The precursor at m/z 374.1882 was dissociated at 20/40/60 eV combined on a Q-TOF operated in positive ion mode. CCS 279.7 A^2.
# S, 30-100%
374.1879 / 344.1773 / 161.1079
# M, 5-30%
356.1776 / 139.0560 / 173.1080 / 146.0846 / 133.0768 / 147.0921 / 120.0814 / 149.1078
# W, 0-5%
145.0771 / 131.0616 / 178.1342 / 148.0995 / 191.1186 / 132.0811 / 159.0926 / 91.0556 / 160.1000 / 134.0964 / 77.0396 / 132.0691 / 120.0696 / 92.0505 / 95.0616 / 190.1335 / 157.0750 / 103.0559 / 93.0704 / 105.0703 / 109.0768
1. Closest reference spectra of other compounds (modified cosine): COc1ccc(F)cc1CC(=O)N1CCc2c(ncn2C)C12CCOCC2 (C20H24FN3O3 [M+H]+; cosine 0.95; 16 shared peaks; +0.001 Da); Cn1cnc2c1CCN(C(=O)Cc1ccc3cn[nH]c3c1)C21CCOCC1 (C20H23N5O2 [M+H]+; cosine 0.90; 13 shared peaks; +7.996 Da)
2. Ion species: [M+H]+
3. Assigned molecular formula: C20H24FN3O3
4. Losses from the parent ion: H2O (water) to 356.1776, CH2O (formaldehyde) to 344.1773
5. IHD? 10
6. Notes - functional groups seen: amide; methoxy; benzene ring; imidazole; aryl fluoride
7. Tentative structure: COc1ccc(CC(=O)N2CCc3c(ncn3C)C23CCOCC3)c(F)c1
